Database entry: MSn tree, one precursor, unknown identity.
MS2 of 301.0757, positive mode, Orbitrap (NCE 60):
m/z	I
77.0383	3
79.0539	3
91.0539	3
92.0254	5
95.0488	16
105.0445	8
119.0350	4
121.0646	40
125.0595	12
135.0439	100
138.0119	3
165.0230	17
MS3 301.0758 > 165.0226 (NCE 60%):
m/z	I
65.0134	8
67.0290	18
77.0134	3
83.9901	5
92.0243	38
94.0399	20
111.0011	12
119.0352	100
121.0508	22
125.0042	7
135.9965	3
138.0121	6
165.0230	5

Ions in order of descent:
C14H13N4O2S+ -(C8H8O2)-> C6H5N4S+
{"adduct": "[M+H]+", "formula": "C14H12N4O2S", "smiles": "COc1ccc(C(=O)CSc2ncnc3nc[nH]c23)cc1"}
